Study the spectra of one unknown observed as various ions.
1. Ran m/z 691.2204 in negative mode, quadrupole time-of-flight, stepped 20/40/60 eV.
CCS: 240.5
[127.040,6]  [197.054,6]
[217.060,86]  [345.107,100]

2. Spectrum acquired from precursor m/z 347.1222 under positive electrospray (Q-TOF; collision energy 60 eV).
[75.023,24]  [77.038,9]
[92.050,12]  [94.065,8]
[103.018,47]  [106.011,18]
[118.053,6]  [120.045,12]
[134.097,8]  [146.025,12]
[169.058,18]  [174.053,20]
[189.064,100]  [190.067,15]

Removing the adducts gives 346.1138 from 691.2204 as [2M-H]-, 346.1149 from 347.1222 as [M+H]+.
Q: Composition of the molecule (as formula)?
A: C15H17F3N2O4
Q: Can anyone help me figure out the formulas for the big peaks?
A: from the [2M-H]- precursor, 345.107 C15H16F3N2O4-; 217.060 C9H8F3N2O-; 127.040 C6H7O3-
Q: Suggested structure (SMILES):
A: CC(C)(CC(=O)Nc1ccc(C(=O)NCC(F)(F)F)cc1)C(=O)O
Q: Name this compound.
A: 2,2-dimethyl-3-({4-[(2,2,2-trifluoroethyl)carbamoyl]phenyl}carbamoyl)propanoic acid
